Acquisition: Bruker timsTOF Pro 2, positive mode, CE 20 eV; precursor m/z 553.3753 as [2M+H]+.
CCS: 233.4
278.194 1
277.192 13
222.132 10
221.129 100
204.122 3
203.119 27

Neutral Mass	276.1838
Formula	C16H24N2O2
Fragments	277.192 C16H25N2O2+, 221.129 C12H17N2O2+, 203.119 C12H15N2O+
Smiles	O=C(NCC=C)NCc1cccc(COC(C)(C)C)c1
Name	1-({3-[(tert-butoxy)methyl]phenyl}methyl)-3-(prop-2-en-1-yl)urea
